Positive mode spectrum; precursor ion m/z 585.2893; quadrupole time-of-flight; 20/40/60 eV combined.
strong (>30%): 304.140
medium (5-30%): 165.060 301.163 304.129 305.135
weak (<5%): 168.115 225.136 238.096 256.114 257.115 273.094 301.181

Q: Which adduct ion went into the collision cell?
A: [2M+Na]+
Q: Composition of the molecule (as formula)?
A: C12H19N5O3
Q: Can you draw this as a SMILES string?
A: CNC(=O)NCC(=O)N1CCCC(c2nc(C)no2)C1
